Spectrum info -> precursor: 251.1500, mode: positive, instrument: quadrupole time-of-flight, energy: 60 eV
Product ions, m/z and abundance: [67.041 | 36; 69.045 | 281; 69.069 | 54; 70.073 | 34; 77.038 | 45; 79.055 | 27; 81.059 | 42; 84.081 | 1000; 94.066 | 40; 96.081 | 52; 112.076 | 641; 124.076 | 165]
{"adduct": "[M+H]+", "formula": "C12H18N4O2", "smiles": "NC(=O)C1CCCN(C(=O)CCn2cccn2)C1"}
